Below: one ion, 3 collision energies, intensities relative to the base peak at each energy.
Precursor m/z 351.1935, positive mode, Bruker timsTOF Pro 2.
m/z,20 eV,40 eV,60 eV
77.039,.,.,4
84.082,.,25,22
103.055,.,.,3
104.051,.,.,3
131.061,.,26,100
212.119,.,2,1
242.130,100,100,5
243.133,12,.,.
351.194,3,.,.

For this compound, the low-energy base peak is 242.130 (C14H16N3O+) and the high-energy base peak is 131.061 (C8H7N2+).
Which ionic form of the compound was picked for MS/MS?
[M+H]+
Q: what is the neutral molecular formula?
C19H22N6O
Report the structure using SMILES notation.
O=C(Cc1ccc2[nH]ncc2c1)N1CCCC1Cn1cc(C2CC2)nn1
